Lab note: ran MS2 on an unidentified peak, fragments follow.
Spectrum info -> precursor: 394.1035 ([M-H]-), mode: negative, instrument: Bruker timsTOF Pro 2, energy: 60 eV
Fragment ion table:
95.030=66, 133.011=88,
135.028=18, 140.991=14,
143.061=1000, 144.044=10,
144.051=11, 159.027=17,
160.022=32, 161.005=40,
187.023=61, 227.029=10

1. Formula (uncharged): C21H18FN3O2S
2. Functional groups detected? amide, lactam, thioether, benzene ring, pyridine, aryl fluoride
3. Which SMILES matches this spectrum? O=C(Nc1ccc2ccccc2n1)C1CSC(Cc2ccccc2F)C(=O)N1
